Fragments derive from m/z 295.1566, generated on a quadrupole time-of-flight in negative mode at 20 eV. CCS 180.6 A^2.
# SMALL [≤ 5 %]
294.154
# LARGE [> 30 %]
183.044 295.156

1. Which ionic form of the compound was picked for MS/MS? [M-H]-
2. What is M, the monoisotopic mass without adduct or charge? 296.1637
3. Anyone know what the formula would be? C17H20N4O
4. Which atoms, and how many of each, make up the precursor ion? C17H19N4O-
5. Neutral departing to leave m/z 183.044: C7H14N
6. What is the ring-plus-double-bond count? 10
7. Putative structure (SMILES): N#Cc1nc(-c2ccccc2)oc1NCCN1CCCCC1
